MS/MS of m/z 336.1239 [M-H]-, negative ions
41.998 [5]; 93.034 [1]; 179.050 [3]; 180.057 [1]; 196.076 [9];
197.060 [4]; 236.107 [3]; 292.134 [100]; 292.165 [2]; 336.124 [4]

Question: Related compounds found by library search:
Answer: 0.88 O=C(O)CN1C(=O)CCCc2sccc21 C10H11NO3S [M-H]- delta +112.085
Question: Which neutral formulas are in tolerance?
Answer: C20H19NO4 (-0.7 ppm), C13H16FN7O3 (+3.9 ppm), C8H22F2N5O5P (-4.4 ppm), C21H15N5 (-4.7 ppm); 31 CHNOPSFCl formulas within 5 ppm
Question: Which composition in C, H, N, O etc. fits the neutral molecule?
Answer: C20H19NO4
Question: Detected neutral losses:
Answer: CO2 (carbon dioxide) to 292.134
Question: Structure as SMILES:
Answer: C1C2CCC(O2)C1NC(=O)c1ccccc1-c1ccccc1C(=O)O
Question: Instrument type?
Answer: Orbitrap ID-X
Question: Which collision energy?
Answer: 30% (normalized)
